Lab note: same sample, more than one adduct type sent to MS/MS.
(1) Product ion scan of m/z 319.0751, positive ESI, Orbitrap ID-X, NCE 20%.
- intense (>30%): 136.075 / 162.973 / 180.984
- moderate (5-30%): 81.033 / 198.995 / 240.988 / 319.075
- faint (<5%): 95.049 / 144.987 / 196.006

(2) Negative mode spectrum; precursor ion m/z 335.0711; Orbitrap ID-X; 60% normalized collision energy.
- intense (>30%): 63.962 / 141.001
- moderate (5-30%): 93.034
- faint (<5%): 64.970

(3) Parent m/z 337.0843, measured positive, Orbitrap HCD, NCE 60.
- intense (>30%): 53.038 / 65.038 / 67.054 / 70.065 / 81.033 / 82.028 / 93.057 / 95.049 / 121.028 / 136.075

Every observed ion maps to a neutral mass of 336.0784 from 319.0751 as [M+H-H2O]+; 336.0784 from 335.0711 as [M-H]-; 336.0770 from 337.0843 as [M+H]+.
formula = C15H16N2O5S
fragments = from the [M+H]+ precursor, 136.075 C8H10NO+, 121.028 C7H5O2+, 82.028 C4H4NO+, 70.065 C4H8N+, 53.038 C4H5+
smiles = c1ccc(S(=O)(=O)N2CCCC2c2cc(C)no2)c(C(=O)O)c1
